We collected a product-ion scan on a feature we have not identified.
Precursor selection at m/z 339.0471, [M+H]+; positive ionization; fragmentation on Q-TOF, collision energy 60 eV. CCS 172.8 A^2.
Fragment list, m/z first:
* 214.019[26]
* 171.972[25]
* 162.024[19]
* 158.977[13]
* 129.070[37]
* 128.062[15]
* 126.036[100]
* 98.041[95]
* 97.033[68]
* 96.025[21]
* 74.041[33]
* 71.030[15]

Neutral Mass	338.0389
Precursor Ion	C16H14Cl2FN2O+
Fragments	171.972 C7H4Cl2N+, 162.024 C10H7Cl+, 129.070 C10H9+, 128.062 C10H8+, 126.036 C6H5FNO+, 98.041 C5H5FN+, 97.033 C5H4FN+, 96.025 C5H3FN+
Formula	C16H13Cl2FN2O
Rdbe	10
Groups	amide, benzene ring, pyridine, pyrrolidine, aryl fluoride, aryl chloride
Smiles	O=C(c1cncc(F)c1)N1CCCC1c1ccc(Cl)c(Cl)c1
